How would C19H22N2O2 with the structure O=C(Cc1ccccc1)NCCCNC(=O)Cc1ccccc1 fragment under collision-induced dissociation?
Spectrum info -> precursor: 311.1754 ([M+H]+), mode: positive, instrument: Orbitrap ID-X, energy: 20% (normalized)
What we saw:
strong (>30%): 176.1069 193.1334 311.1756
medium (5-30%): 168.1381 175.1228
